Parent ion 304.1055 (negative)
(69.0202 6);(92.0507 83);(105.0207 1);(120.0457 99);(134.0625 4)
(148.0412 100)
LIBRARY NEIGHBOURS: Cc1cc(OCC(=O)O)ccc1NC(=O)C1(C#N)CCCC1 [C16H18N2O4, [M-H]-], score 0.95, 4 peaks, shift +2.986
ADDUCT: [M-H]-
FORMULA: C13H15N5O4
SMILES: COC(=O)COc1ccc(NC(=O)Cn2cnnn2)c(C)c1
INSTRUMENT: Bruker timsTOF Pro 2
COLLISION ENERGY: 60 eV
CCS: 176.2
